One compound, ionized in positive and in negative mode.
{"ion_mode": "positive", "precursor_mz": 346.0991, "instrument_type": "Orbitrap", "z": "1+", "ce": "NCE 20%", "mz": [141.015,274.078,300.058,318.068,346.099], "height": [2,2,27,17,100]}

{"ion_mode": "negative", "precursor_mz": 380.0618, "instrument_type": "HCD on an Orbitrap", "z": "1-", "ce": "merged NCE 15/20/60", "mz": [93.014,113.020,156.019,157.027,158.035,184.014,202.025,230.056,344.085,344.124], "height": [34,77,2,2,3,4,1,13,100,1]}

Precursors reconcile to 345.0918 from 346.0991 as [M+H]+; 345.0924 from 380.0618 as [M+Cl]-.
Q: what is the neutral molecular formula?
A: C17H13F2N3O3
Q: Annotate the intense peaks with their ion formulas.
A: from the [M+H]+ precursor, 318.068 C15H10F2N3O3+; 300.058 C15H8F2N3O2+
Q: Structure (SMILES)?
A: CCOC(=O)c1cnn2ccc(NC(=O)c3c(F)cccc3F)cc12
